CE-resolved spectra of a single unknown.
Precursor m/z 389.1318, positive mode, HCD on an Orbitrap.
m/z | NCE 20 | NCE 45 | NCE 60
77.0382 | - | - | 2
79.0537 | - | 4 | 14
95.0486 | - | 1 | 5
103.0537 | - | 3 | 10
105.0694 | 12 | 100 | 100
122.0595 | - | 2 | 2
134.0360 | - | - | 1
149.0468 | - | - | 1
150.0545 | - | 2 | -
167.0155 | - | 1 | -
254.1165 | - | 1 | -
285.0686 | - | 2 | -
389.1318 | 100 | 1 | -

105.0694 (C8H9+) becomes the base peak at high energy, while 389.1318 (C23H21N2O2S+) holds that role at low energy.
1. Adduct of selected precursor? [M+H]+
2. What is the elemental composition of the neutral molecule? C23H20N2O2S
3. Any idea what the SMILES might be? Oc1ccc(-c2csc(=Nc3ccccc3)n2CCc2ccccc2)c(O)c1
